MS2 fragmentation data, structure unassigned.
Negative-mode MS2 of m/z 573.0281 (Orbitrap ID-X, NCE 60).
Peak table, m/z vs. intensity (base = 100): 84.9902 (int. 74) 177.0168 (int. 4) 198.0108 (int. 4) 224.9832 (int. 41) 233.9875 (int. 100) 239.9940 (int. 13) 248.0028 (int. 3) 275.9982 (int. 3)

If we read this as [M-H]-, the neutral should be 573.0281 + 1.0073 = 574.0354 Da.
Entry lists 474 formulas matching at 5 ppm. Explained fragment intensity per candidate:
C24H9F3N10OS2 -0.1 ppm, 100%
C26H12F5N2O6P +0.1 ppm, 100%
C18H8F6N10O4S -0.2 ppm, 100%
C16H11F5N6O12 -0.2 ppm, 100%
C24H19Cl2F3N2O5S +1.7 ppm, 100%
Coverage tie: C24H19Cl2F3N2O5S and C16H11F5N6O12. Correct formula C24H19Cl2F3N2O5S, mass error +1.7 ppm, RDBE 14.
Formulas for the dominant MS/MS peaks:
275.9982 C14H8Cl2NO-, loss of C10H10F3NO4S
198.0108 C12H5ClN-, loss of C12H13ClF3NO5S
84.9902 CF3O-, loss of C23H18Cl2N2O4S
Interpreted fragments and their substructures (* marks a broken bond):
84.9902 *OC(F)(F)F
Assigned: Anticancer agent 7 / C24H19Cl2F3N2O5S / O=S(=O)(NC1COCC(n2c3ccc(Cl)cc3c3cc(Cl)ccc32)C1O)c1ccc(OC(F)(F)F)cc1
Any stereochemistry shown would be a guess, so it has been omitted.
